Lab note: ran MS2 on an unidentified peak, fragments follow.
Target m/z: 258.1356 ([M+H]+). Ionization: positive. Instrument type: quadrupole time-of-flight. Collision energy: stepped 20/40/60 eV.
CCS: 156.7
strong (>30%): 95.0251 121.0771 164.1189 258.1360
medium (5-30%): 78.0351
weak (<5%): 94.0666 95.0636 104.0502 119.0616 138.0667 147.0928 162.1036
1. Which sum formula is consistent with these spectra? C13H15N5O
2. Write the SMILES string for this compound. O=C(c1cn[nH]c1)N1CCN(c2ccccn2)CC1
